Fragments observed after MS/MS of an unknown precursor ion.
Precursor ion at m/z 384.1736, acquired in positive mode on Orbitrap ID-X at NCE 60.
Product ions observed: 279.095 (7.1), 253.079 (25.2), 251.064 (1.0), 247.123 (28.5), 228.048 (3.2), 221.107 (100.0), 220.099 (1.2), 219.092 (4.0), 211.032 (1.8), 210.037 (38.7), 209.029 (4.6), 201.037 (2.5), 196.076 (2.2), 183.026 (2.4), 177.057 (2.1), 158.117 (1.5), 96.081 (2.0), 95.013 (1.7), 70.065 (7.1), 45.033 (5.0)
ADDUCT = [M+H]+
FORMULA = C21H25N3O2S
SMILES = OCCOCCN1CCN(C2=Nc3ccccc3Sc3ccccc32)CC1
NAME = quetiapine
